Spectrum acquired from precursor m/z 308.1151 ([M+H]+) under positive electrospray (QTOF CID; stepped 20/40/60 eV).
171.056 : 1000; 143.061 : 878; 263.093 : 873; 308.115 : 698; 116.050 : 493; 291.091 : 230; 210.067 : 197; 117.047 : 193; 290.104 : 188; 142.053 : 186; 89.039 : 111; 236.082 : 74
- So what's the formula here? C16H13N5O2
- What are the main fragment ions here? 291.091 C16H11N4O2+; 290.104 C16H12N5O+; 263.093 C15H11N4O+; 210.067 C12H8N3O+; 171.056 C10H7N2O+; 143.061 C9H7N2+; 142.053 C9H6N2+; 89.039 C7H5+
- Enter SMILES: c1ccc(-n2cccn2)cc1C(=O)Nc1cccc(C(N)=O)n1
